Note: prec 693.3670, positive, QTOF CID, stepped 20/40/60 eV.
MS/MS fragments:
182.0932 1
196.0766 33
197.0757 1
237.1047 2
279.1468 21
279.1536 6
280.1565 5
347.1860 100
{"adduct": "[2M+H]+", "formula": "C21H22N4O", "name": "2-cyclopropyl-4-[3-(1H-imidazol-1-yl)piperidine-1-carbonyl]quinoline", "smiles": "O=C(c1cc(C2CC2)nc2ccccc12)N1CCCC(n2ccnc2)C1"}
